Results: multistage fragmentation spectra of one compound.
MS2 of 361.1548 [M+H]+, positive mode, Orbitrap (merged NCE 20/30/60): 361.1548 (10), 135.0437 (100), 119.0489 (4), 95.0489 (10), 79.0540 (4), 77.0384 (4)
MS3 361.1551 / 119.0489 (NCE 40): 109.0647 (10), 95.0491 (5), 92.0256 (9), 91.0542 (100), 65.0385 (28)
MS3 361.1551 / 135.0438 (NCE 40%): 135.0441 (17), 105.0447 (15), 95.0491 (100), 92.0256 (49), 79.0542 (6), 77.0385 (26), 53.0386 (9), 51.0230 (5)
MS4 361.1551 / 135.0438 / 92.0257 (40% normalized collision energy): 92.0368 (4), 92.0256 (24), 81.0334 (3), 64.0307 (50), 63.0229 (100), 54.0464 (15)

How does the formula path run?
C22H21N2O3+, minus C14H14N2O2 gives C8H7O+
C22H21N2O3+, minus C14H14N2O gives C8H7O2+, minus C2H3O gives C6H4O+
Formula: C22H20N2O3
Smiles: COc1ccccc1C(=O)Nc1cccc(NC(=O)c2cccc(C)c2)c1
